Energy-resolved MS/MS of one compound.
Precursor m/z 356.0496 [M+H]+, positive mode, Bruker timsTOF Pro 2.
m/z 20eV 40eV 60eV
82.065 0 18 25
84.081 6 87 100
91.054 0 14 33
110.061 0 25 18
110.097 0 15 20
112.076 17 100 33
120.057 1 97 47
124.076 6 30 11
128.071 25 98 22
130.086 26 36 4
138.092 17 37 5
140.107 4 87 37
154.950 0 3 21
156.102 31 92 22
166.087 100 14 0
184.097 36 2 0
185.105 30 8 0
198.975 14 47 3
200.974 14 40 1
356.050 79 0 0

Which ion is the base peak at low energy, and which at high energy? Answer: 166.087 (C9H12NO2+) and 84.081 (C5H10N+), respectively.
Which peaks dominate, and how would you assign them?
198.975 C8H8BrO+; 185.105 C9H15NO3+; 184.097 C9H14NO3+; 166.087 C9H12NO2+; 156.102 C8H14NO2+; 154.950 C6H4Br+; 140.107 C8H14NO+; 138.092 C8H12NO+
Best-fit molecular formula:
C15H18BrNO4
Structure, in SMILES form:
C1CCN(C(=O)C(C)Oc2ccccc2Br)CC1C(=O)O
What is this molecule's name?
1-[2-(2-bromophenoxy)propanoyl]piperidine-3-carboxylic acid
